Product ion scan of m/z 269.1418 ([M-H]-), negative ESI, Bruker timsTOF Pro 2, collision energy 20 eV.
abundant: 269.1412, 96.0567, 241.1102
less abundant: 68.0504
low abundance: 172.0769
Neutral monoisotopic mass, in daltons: 270.1481
Which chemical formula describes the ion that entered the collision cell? C15H17N4O-
Annotate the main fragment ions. 241.1102 C13H13N4O-; 172.0769 C11H10NO-; 96.0567 C4H6N3-; 68.0504 C4H6N-
Interpret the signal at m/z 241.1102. C13H13N4O-
What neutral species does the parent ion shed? C2H4 (ethylene) to 241.1102
Determine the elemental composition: C15H18N4O
Index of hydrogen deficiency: 9
Substructures: amide, benzene ring
SMILES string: CCn1nncc1C(=O)NCC1Cc2ccccc2C1
